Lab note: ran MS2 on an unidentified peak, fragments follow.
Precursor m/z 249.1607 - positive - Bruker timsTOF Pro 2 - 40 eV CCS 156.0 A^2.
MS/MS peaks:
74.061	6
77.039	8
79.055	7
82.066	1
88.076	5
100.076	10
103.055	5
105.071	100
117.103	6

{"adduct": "[M+H]+", "formula": "C14H20N2O2", "groups": "amide, primary amine, benzene ring, morpholine", "smiles": "NCC1CN(C(=O)Cc2cccc(C)c2)CCO1"}
